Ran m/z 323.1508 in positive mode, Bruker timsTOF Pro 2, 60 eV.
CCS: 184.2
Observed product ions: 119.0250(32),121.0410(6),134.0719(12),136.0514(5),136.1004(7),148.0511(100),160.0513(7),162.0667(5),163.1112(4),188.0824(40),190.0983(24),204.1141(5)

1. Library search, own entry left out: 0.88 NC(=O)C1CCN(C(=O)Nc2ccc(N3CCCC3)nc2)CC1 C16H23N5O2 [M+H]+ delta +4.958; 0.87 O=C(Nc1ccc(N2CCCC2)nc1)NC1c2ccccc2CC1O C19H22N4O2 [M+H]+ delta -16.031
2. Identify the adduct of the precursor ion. [M+H]+
3. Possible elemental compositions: C18H18N4O2 (+1.7 ppm), C7H21ClF2N8O2 (-2.7 ppm), C10H23ClN8S (-6.1 ppm), C16H17F3N4 (+9.3 ppm); 39 CHNOPSFCl formulas within 10 ppm
4. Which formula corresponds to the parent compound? C18H18N4O2
5. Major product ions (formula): 190.0983 C10H12N3O+, 188.0824 C10H10N3O+, 148.0511 C7H6N3O+, 134.0719 C7H8N3+, 119.0250 C6H3N2O+
6. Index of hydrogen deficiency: 12
7. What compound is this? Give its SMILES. O=C(Cc1noc2ccccc12)Nc1ccc(N2CCCC2)nc1
